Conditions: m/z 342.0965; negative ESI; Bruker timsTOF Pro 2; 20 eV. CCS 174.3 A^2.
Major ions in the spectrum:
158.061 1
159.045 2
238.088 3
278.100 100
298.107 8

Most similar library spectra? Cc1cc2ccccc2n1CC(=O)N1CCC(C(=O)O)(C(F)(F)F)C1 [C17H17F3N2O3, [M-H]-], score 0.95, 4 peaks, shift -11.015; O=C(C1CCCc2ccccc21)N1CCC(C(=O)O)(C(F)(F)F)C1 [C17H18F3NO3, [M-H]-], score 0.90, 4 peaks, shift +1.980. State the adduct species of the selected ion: [M-H]-. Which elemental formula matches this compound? C16H16F3NO4. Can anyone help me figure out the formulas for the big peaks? 298.107 C15H15F3NO2-, 278.100 C15H14F2NO2-. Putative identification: 1-(3,4-dihydro-2H-1-benzopyran-4-carbonyl)-3-(trifluoromethyl)pyrrolidine-3-carboxylic acid. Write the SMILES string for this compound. C(=O)(C1CCOc2ccccc21)N1CCC(C(=O)O)(C(F)(F)F)C1.
